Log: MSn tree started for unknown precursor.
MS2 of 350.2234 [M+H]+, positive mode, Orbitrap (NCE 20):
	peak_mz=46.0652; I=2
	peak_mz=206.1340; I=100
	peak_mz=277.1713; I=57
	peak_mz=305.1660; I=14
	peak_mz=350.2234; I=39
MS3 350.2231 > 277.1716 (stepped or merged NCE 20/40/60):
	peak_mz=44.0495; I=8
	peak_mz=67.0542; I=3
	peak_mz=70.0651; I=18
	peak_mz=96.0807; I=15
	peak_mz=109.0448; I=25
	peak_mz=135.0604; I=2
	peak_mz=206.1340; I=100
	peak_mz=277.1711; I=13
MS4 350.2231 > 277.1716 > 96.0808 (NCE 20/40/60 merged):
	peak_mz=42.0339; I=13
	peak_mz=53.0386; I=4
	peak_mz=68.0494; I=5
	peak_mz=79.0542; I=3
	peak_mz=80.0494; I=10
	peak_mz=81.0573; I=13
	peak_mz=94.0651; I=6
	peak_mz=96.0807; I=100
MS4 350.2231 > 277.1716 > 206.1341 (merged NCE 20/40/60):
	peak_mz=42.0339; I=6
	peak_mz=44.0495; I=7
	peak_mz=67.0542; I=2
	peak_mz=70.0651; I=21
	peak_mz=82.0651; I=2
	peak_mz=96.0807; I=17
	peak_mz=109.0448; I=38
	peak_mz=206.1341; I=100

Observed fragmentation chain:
C19H29FN3O2+ -(C3H7NO)-> C16H22FN2O+ -(C10H12FNO)-> C6H10N+
C19H29FN3O2+ -(C3H7NO)-> C16H22FN2O+ -(C3H5NO)-> C13H17FN+
{"formula": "C19H28FN3O2", "smiles": "CC(NC(=O)CN1CCC(Cc2cccc(F)c2)CC1)C(=O)N(C)C"}
